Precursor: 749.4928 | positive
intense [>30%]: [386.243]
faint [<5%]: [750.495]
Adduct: [2M+Na]+
Neutral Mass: 363.2522
Formula: C20H33N3O3
Instrument: Bruker timsTOF Pro 2
Collision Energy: 20 eV
Ccs: 288.6
